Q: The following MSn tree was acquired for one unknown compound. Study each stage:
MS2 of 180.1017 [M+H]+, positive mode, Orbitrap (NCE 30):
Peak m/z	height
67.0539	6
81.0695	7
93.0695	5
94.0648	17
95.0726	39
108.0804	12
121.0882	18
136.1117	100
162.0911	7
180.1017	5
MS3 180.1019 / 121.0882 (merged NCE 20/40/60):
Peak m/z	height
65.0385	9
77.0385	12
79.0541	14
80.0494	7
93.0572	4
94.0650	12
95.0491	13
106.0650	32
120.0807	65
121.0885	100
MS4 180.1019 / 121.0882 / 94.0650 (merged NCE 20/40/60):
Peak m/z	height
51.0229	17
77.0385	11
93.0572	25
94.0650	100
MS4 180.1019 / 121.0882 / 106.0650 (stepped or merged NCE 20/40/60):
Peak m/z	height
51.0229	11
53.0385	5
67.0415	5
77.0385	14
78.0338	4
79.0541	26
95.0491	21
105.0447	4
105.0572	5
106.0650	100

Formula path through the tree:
C10H14NO2+, minus C2H3O2 gives C8H11N+, minus C2H3 gives C6H8N+
C10H14NO2+, minus C2H3O2 gives C8H11N+, minus CH3 gives C7H8N+
Formula	C10H13NO2
Name	1-cyclopropyl-2,5-dimethyl-1H-pyrrole-3-carboxylic acid
Smiles	Cc1cc(C(=O)O)c(C)n1C1CC1
